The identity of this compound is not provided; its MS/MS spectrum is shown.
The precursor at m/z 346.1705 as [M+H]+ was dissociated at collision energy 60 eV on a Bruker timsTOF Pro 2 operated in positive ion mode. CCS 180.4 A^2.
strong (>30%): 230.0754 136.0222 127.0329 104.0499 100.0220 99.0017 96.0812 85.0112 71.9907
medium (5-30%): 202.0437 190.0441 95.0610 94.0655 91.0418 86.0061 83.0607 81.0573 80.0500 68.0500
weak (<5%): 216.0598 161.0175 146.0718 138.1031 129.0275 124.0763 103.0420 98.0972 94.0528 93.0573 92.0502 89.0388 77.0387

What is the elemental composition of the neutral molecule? C17H23N5OS
Proposed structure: CN(C)C(=O)CN1CCC(Nc2nc(-c3ccccc3)ns2)CC1
